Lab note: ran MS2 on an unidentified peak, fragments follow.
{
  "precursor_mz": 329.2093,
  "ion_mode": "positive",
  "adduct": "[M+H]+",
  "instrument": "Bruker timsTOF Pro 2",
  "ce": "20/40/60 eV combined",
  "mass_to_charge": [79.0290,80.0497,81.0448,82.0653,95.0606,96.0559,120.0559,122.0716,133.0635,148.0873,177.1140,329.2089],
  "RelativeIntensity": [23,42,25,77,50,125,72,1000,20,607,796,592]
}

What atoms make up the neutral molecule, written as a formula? C17H24N6O. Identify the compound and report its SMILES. Cn1nccc1C1OCCC1CN1CCN(c2cccnn2)CC1.
